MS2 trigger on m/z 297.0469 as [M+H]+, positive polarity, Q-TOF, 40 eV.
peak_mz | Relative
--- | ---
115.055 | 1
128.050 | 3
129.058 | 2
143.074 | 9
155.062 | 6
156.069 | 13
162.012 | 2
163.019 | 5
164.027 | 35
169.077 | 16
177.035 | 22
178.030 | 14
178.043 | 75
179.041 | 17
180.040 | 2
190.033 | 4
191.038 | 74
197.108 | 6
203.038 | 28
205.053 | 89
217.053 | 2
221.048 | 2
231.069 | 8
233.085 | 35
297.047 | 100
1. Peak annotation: 233.085 C13H14ClN2+; 205.053 C11H10ClN2+; 203.038 C11H8ClN2+; 191.038 C10H8ClN2+; 164.027 C9H7ClN+
2. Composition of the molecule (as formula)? C13H13ClN2O2S
3. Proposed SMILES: O=S1(=O)CCN(c2ccnc3ccc(Cl)cc23)CC1
